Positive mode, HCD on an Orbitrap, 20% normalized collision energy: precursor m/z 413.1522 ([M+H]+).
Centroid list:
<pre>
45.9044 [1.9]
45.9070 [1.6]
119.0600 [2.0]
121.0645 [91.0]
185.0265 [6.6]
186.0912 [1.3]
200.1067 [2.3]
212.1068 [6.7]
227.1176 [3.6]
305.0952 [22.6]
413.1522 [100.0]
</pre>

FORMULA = C22H24N2O4S
FRAGMENTS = 305.0952 C15H17N2O3S+; 227.1176 C14H15N2O+; 212.1068 C14H14NO+; 185.0265 C8H9O3S+; 121.0645 C8H9O+
SMILES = C1(c2ccc(OC)cc2)c2cccn2CCN1S(=O)(=O)c1ccc(OC)c(C)c1
